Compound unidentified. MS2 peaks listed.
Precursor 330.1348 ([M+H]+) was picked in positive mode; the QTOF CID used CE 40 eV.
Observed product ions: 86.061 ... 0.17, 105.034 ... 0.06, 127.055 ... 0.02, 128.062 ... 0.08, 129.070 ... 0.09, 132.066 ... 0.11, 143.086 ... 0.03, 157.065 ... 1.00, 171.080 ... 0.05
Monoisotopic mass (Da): 329.1263
Best-matching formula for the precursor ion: C18H20NO5+
Major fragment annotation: 157.065 C11H9O+, 132.066 C5H10NO3+, 86.061 C4H8NO+
Give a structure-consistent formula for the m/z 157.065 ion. C11H9O+
Product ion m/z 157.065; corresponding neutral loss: C7H11NO4
Neutral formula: C18H19NO5
Total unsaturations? 10
Substructure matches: carboxylic acid; amide; benzene ring; morpholine; furan
Proposed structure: O=C(O)C1CN(C(=O)CCc2ccc(-c3ccccc3)o2)CCO1
Compound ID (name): 4-[3-(5-phenylfuran-2-yl)propanoyl]morpholine-2-carboxylic acid
